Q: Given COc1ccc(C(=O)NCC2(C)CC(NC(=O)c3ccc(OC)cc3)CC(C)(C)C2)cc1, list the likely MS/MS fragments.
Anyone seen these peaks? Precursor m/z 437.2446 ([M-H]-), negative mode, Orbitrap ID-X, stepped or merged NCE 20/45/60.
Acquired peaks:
41.9979 ... 53% "CNO-"
148.0393 ... 15% "C8H6NO2-"
150.0548 ... 87% "C8H8NO2-"
162.0551 ... 3% "C9H8NO2-"
286.1794 ... 18% "C18H24NO2-"
437.2430 ... 100% "C26H33N2O4-"
